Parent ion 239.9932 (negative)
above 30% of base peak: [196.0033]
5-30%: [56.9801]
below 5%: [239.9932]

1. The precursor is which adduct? [M-H]-
2. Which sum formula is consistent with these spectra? C10H5F2NO2S
3. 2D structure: O=C(O)c1cnc(-c2ccc(F)c(F)c2)s1
4. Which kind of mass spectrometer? Orbitrap ID-X
5. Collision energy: NCE 15%
